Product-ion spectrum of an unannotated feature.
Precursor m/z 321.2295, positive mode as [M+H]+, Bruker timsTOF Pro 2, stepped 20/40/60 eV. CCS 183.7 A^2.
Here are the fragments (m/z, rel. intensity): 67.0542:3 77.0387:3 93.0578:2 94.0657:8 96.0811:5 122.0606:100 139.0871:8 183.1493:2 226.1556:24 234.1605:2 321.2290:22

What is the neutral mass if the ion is [M+H]+? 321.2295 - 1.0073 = 320.2222 Da.
We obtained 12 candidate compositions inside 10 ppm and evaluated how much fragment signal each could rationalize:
C10H28N10S +1.0 ppm, 98%
C17H28N4O2 +3.1 ppm, 100%
C12H29ClN8 +5.8 ppm, 87%
Fragment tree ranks C17H28N4O2 first (+3.1 ppm, RDBE 6).
Fragment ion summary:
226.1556 C11H20N3O2+, loss of C6H9N
139.0871 C7H11N2O+, loss of C10H18N2O
122.0606 C7H8NO+, loss of C10H21N3O
96.0811 C6H10N+, loss of C11H19N3O2
94.0657 C6H8N+, loss of C11H21N3O2
77.0387 C6H5+, loss of C11H24N4O2
Suggested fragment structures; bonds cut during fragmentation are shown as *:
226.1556 *C(=O)NC1CCN(CC(=O)NCCC)CC1
139.0871 *NC(=O)c1c(C)ccn1C
122.0606 *C(=O)c1c(C)ccn1C
96.0811 *c1c(C)ccn1C
The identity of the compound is Cc1ccn(C)c1C(=O)NC1CCN(CC(=O)NCCC)CC1, formula C17H28N4O2.
